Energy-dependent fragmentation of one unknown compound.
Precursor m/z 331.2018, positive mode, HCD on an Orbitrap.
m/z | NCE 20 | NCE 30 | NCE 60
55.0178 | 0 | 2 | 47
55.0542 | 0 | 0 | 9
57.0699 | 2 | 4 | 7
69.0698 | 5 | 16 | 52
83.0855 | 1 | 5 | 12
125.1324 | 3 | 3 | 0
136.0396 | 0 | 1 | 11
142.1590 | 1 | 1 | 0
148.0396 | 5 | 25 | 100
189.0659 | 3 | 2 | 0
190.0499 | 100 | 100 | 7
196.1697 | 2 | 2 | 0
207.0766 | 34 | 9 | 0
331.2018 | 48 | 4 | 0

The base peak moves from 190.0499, C10H8NO3+, at the lowest energy to 148.0396, C8H6NO2+, at the highest.
Q: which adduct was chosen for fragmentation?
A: [M+H]+
Q: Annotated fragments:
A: 207.0766 C10H11N2O3+, 190.0499 C10H8NO3+, 148.0396 C8H6NO2+, 136.0396 C7H6NO2+, 83.0855 C6H11+, 69.0698 C5H9+, 55.0178 C3H3O+
Q: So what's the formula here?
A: C19H26N2O3
Q: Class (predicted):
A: Organoheterocyclic compounds > Benzoxazoles > Benzoxazolones
Q: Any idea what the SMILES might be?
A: CC1CC(NC(=O)CCn2c(=O)oc3ccccc32)CC(C)(C)C1
